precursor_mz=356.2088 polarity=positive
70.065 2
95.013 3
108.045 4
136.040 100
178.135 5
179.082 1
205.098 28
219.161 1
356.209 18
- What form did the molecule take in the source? [M+H]+
- Candidate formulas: C16H26FN5O3 (-1.3 ppm), C10H27FN9O2P (+1.7 ppm), C19H25N5O2 (+2.0 ppm), C12H30N5O5P (+8.6 ppm); 33 CHNOPSFCl formulas within 10 ppm
- Top-ranked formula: C19H25N5O2
- Main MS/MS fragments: 205.098 C11H13N2O2+; 178.135 C10H16N3+; 136.040 C7H6NO2+; 108.045 C6H6NO+
- Substructure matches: amide; methoxy; pyridine; piperazine; pyrimidine
- Which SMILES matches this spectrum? COc1ccc(C(=O)N2CCN(c3cc(C)nc(C(C)C)n3)CC2)cn1
- Library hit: 4-[4-(6-methoxypyridine-3-carbonyl)piperazin-1-yl]-6-methyl-2-(propan-2-yl)pyrimidine
- Instrument: Bruker timsTOF Pro 2
- Energy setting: 40 eV
- CCS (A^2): 192.2
